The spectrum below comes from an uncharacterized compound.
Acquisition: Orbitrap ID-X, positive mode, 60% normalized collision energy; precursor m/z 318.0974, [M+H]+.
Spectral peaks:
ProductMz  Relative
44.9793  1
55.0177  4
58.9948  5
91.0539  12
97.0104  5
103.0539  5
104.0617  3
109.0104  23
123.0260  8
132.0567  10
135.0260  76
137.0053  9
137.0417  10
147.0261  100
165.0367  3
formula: C17H19NOS2
smiles: CCSc1ccccc1C(=O)NCC1(c2ccsc2)CC1
